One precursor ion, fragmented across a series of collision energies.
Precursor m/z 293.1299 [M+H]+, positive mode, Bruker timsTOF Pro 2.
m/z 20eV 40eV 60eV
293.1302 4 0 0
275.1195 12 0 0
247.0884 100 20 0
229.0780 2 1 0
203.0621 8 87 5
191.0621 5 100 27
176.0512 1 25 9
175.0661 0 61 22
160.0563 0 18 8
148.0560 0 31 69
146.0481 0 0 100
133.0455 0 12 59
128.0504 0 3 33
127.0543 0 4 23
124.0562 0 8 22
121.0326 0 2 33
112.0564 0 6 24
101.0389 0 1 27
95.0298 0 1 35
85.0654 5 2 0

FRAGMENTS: 275.1195 C15H16FN2O2+, 247.0884 C13H12FN2O2+, 203.0621 C11H8FN2O+, 191.0621 C10H8FN2O+, 175.0661 C10H8FN2+, 95.0298 C6H4F+
FORMULA: C15H17FN2O3
NAME: 2-(3-ethoxy-2-hydroxypropyl)-6-(2-fluorophenyl)-2,3-dihydropyridazin-3-one
SMILES: CCOCC(O)Cn1nc(-c2ccccc2F)ccc1=O
